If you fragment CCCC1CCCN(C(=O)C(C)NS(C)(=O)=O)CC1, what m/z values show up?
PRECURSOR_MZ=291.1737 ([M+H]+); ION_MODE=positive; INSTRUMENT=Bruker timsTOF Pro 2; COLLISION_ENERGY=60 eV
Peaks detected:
170.154(490) 168.175(152) 153.150(76) 142.160(999) 140.143(201)
123.025(67) 122.027(123) 110.096(110) 98.097(269) 98.062(75)
97.103(70) 84.082(115) 83.072(72) 78.986(414) 72.081(89)
69.072(149)
Ion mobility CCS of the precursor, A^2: 245.9
